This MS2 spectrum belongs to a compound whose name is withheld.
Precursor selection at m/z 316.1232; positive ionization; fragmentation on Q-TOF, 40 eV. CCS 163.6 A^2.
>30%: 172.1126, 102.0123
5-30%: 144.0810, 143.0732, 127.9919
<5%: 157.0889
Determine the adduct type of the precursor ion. [M+H]+. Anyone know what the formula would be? C15H17N5OS. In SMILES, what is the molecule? CCc1cccc2c(CCNC(=O)Nc3nncs3)c[nH]c12. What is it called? 3-[2-(7-ethyl-1H-indol-3-yl)ethyl]-1-(1,3,4-thiadiazol-2-yl)urea.
